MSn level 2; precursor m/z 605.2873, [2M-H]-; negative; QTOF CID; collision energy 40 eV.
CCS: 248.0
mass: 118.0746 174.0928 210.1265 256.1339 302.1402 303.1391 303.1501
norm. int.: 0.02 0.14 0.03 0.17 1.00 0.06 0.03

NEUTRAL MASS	303.1471
FORMULA	C17H21NO4
FRAGMENTS	302.1402 C17H20NO4-; 256.1339 C16H18NO2-; 174.0928 C11H12NO-
SMILES	O=C(O)CN(C(=O)c1ccc2c(c1)CCC2)C1CCOCC1
